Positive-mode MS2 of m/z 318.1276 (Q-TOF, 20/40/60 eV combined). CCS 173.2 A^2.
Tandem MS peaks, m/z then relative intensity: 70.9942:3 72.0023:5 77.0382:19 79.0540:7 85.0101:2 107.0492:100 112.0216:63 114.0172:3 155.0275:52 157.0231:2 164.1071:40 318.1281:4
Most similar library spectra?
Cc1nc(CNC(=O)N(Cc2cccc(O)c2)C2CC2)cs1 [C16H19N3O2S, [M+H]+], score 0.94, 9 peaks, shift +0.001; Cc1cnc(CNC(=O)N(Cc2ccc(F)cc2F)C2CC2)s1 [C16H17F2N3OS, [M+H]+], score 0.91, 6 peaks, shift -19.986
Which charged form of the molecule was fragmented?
[M+H]+
Neutral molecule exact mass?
317.1198
Which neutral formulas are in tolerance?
C16H19N3O2S (+1.7 ppm), C13H23ClF3NS (+3.6 ppm), C9H22ClFN5O2P (+6.2 ppm); 48 CHNOPSFCl formulas within 10 ppm
Molecular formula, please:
C16H19N3O2S
Assign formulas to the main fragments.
155.0275 C6H7N2OS+; 112.0216 C5H6NS+; 107.0492 C7H7O+
Which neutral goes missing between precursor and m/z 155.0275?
C10H13NO
Are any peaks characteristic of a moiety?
77.0382 = phenyl
What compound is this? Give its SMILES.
Cc1csc(CNC(=O)N(Cc2cccc(O)c2)C2CC2)n1
